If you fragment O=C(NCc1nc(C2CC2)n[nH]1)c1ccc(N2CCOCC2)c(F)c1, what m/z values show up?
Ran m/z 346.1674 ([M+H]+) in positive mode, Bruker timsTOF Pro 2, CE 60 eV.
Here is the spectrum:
**s (30-100%)** 208.0775 [C11H11FNO2+],109.0452 [C7H6F+]
**m (5-30%)** 122.0409 [C7H5FN+],136.0568 [C8H7FN+],180.0825 [C10H11FNO+],124.0565 [C7H7FN+],135.0485 [C8H6FN+],116.0501,138.0716 [C8H9FN+],136.0325,164.0517 [C9H7FNO+]
CCS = 190.9
